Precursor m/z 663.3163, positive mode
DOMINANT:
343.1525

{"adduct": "[2M+Na]+", "formula": "C19H20N4O", "fragments": "343.1525 C19H20N4NaO+", "instrument": "Bruker timsTOF Pro 2", "collision_energy": "40 eV", "ccs": "252.3"}
